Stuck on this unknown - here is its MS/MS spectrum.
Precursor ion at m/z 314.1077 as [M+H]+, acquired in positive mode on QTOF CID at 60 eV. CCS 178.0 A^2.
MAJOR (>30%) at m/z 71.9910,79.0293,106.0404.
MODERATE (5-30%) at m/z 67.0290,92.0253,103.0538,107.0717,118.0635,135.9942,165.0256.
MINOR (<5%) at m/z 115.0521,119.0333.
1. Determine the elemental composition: C15H15N5OS
2. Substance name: 2-[(4-amino-5-cyanopyrimidin-2-yl)sulfanyl]-N-(3,4-dimethylphenyl)acetamide
3. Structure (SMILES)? Cc1ccc(NC(=O)CSc2ncc(C#N)c(N)n2)cc1C
